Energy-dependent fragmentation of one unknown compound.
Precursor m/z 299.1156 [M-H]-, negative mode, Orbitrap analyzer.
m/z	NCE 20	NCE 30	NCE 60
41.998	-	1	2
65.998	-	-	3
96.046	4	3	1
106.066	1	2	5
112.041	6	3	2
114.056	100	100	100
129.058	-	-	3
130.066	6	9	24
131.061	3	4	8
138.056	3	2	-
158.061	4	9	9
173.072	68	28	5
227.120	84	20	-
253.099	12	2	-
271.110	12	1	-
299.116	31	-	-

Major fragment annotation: 114.056 C5H8NO2-. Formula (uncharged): C15H16N4O3. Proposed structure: Cc1cccc(-n2cc(C(=O)N3CCC(C(=O)O)C3)nn2)c1.
